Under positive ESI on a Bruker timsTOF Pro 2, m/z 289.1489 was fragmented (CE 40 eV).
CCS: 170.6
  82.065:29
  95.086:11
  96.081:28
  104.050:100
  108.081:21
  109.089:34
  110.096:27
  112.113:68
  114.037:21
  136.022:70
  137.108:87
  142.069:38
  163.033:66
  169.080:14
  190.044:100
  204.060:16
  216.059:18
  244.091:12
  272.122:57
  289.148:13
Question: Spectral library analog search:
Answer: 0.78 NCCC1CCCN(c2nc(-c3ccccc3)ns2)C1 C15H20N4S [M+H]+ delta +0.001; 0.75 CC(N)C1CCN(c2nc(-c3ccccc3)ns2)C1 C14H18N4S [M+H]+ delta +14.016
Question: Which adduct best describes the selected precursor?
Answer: [M+H]+
Question: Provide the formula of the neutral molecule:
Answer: C15H20N4S
Question: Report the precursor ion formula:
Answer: C15H21N4S+
Question: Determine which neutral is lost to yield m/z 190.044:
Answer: C6H13N
Question: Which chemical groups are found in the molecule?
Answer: primary amine; benzene ring; piperidine
Question: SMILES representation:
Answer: NCCC1CCN(c2nc(-c3ccccc3)ns2)CC1
